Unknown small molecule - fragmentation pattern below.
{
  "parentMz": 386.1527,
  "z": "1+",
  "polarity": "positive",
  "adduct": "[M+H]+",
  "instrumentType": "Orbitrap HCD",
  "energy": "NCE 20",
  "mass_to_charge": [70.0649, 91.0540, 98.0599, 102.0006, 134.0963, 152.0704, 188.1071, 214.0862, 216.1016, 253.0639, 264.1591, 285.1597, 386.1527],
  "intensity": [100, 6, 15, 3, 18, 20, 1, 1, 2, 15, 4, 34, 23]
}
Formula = C20H23N3O3S
Smiles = Cc1ccc(N2CC(C(=O)N3CCC(Oc4nccs4)C3)CC2=O)cc1C
